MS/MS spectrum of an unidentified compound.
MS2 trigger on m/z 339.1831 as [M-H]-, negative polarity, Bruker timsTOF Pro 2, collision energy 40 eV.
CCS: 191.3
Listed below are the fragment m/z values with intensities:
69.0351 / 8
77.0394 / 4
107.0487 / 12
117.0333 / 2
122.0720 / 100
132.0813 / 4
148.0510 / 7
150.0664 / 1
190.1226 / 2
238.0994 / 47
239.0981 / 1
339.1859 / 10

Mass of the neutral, [M-H]- basis: 339.1831 + 1.0073 = 340.1904 Da
Only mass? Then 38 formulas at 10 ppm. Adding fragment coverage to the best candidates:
C12H24N10S -0.7 ppm, 100%
C19H24N4O2 +1.3 ppm, 99%
C14H25ClN8 +3.8 ppm, 99%
C17H23F3N4 +8.5 ppm, 99%
C15H20N10 +9.2 ppm, 99%
Tie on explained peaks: C19H24N4O2 vs C12H24N10S. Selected C19H24N4O2 at +1.3 ppm, RDBE 10.
Sub-formulas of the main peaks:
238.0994 C14H12N3O-, loss of C5H11NO
148.0510 C7H6N3O-, loss of C12H17NO
132.0813 C9H10N-, loss of C10H13N3O2
122.0720 C6H8N3-, loss of C13H15NO2
77.0394 C6H5-, loss of C13H18N4O2
69.0351 C4H5O-, loss of C15H18N4O
Substructure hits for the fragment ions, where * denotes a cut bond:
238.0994 *C(C(=O)Nc1cnc(CC)nc1)c1ccccc1
148.0510 *C(=O)Nc1cnc(CC)nc1
122.0720 *Nc1cnc(CC)nc1
77.0394 *c1ccccc1
Pretty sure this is N-(2-ethylpyrimidin-5-yl)-2-(4-hydroxypiperidin-1-yl)-2-phenylacetamide, C19H24N4O2, SMILES CCc1ncc(NC(=O)C(c2ccccc2)N2CCC(O)CC2)cn1.
